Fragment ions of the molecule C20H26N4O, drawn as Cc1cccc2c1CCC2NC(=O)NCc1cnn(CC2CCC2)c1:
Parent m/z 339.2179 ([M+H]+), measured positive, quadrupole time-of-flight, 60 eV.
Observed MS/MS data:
69.046 7
81.046 29
91.055 74
103.055 3
105.071 5
115.055 26
116.063 44
124.051 6
128.063 3
129.071 20
131.086 100
Ion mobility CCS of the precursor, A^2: 192.9
